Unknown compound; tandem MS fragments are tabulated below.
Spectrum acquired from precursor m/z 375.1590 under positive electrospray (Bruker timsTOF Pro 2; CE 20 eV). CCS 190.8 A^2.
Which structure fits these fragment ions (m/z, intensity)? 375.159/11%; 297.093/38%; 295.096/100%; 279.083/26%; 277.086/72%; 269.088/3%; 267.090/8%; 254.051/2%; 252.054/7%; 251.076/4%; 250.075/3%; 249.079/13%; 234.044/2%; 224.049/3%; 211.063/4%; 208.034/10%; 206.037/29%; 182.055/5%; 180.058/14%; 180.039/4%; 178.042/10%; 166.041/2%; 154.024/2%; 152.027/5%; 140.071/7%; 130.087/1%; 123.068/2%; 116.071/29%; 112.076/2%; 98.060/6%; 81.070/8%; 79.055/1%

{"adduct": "[M+H]+", "formula": "C19H23ClN4O2", "smiles": "CCc1c(C(=O)N2CCOCC23CCCC3)nnn1-c1cccc(Cl)c1"}
